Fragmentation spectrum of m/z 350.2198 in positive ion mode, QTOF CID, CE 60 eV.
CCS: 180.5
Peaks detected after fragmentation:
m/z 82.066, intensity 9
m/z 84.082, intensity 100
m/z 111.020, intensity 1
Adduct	[M+H]+
Candidate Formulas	C17H27N5O3 (+3.2 ppm), C16H31NO7 (+7.1 ppm), C14H29ClFN7 (-9.1 ppm); 18 CHNOPSFCl formulas within 10 ppm
Formula	C17H27N5O3
Fragments	84.082 C5H10N+; 82.066 C5H8N+
Smiles	CCOc1cc(C(=O)N2CCN(C(=O)C3CCCN3C)CC2C)n[nH]1
